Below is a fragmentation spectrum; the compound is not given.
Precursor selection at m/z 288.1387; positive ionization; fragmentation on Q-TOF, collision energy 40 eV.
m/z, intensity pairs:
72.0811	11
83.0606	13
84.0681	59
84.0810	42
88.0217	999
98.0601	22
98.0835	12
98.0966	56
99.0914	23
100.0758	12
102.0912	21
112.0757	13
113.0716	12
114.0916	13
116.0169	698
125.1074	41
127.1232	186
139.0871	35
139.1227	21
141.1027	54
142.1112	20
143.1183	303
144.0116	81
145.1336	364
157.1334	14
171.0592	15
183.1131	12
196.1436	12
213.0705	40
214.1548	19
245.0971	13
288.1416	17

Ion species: [M+H]+
Which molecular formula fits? C12H21N3O3S
Write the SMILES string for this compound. CC(O)CN1CCN(C(=O)CN2CSCC2=O)CC1
